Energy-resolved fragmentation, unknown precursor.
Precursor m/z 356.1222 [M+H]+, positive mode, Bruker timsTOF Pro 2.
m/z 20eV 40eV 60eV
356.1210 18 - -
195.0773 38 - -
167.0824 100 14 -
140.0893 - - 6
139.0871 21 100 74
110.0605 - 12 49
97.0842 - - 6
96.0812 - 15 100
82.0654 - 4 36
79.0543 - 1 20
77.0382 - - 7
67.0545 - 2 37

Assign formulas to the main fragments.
195.0773 C9H11N2O3+, 139.0871 C7H11N2O+, 110.0605 C6H8NO+, 96.0812 C6H10N+, 82.0654 C5H8N+, 79.0543 C6H7+, 67.0545 C5H7+
Best-fit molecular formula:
C16H16F3N3O3
What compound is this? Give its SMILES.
O=C(CN1C(=O)NC2(CCCC2)C1=O)Nc1ccccc1C(F)(F)F
